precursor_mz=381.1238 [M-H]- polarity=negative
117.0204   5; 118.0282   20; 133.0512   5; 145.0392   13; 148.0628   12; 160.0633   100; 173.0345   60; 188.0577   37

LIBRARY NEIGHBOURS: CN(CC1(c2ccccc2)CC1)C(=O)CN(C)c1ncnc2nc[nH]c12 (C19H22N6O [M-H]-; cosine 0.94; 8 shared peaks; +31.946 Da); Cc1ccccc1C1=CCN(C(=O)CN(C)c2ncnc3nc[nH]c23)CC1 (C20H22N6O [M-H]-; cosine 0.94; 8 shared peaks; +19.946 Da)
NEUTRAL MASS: 382.1309
CANDIDATE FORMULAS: C19H19ClN6O (+0.5 ppm), C14H24F2N4O2S2 (+0.5 ppm), C15H27ClN2O5S (-4.8 ppm), C14H24F5O4P (-5.7 ppm); 131 CHNOPSFCl formulas within 10 ppm
FORMULA: C19H19ClN6O
RDBE: 13
SMILES: CN(CC(=O)N1CC=C(c2ccccc2Cl)CC1)c1ncnc2nc[nH]c12
NAME: 1-[4-(2-chlorophenyl)-1,2,3,6-tetrahydropyridin-1-yl]-2-[methyl(7H-purin-6-yl)amino]ethan-1-one
INSTRUMENT: Bruker timsTOF Pro 2
COLLISION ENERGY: 40 eV
CCS: 201.0
